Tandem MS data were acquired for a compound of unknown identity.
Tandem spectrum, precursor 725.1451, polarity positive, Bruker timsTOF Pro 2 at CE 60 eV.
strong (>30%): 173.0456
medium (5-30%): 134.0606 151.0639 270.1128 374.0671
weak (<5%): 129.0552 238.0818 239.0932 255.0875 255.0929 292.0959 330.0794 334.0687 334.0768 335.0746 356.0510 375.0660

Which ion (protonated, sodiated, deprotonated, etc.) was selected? [2M+Na]+. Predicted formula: C16H17NO6S. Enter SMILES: COc1ccc(OC)c(S(=O)(=O)Nc2ccc(C)cc2C(=O)O)c1.
